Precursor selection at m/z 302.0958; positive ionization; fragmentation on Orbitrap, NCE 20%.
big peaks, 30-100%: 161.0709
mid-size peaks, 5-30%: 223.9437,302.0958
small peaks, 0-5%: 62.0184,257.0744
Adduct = [M+H]+
Candidate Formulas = C15H15N3O2S (+0.1 ppm), C11H18ClF2NO4 (-2.4 ppm), C10H16ClN7S (+2.9 ppm), C12H16FN3O3S (-3.7 ppm), C10H10F3N7O (-4.5 ppm); 21 CHNOPSFCl formulas within 5 ppm
Formula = C15H15N3O2S
Groups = amide, furan, thiophene, pyrazole
Smiles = Cn1nc(CNC(=O)Cc2cccs2)cc1-c1ccco1
